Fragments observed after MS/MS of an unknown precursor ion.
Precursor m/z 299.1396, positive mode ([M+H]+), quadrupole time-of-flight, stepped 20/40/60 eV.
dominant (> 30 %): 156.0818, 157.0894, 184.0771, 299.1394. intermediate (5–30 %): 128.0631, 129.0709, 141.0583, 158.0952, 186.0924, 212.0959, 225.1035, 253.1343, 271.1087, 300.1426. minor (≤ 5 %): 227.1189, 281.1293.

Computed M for [M+H]+: 299.1396 - 1.0073 = 298.1323
10 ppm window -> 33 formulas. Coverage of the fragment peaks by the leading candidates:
C8H20FN6O3P +1.6 ppm, 89%
C17H18N2O3 +1.9 ppm, 94%
C9H22N4O5S +4.1 ppm, 70%
C11H19N6O2P +5.4 ppm, 91%
C10H15FN8O2 +7.1 ppm, 91%
Result: C17H18N2O3 (+1.9 ppm, RDBE 10). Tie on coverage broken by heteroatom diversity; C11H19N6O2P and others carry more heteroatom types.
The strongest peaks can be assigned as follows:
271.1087 C15H15N2O3+, loss of ethylene (C2H4)
253.1343 C16H17N2O+, loss of formic acid (or H2O + CO) (CH2O2)
225.1035 C14H13N2O+, loss of C3H6O2 (methyl acetate or propionic acid)
212.0959 C13H12N2O+, loss of C4H7O2
186.0924 C12H12NO+, loss of C5H7NO2
184.0771 C12H10NO+, loss of C5H9NO2
157.0894 C11H11N+, loss of C6H8NO3
156.0818 C11H10N+, loss of C6H9NO3
141.0583 C10H7N+, loss of C7H12NO3
Substructures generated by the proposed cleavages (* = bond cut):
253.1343 *C1(NC(=O)c2cc3cc(C)ccc3nc2C)CCC1
186.0924 *C(=O)c1cc2cc(C)ccc2nc1C
184.0771 *C(=O)c1cc2cc(C)ccc2nc1C
157.0894 *c1cc2cc(C)ccc2nc1C
This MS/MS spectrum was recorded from Cc1ccc2nc(C)c(C(=O)NC3(C(=O)O)CCC3)cc2c1, which has the formula C17H18N2O3.
Isomers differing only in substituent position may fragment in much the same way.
